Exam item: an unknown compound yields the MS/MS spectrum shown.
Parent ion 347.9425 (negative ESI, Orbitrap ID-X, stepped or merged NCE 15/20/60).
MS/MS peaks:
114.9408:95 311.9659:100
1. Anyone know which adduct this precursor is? [M+Cl]-
2. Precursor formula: C13H9Cl3NO2S-
3. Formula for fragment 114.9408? C4ClS-
4. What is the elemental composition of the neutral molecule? C13H9Cl2NO2S
5. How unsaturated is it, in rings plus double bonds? 9
6. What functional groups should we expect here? amide; ketone; benzene ring; thiophene; aryl chloride
7. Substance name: N-(4-acetylphenyl)-2,5-dichlorothiophene-3-carboxamide
8. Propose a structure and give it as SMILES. CC(=O)c1ccc(NC(=O)c2cc(Cl)sc2Cl)cc1
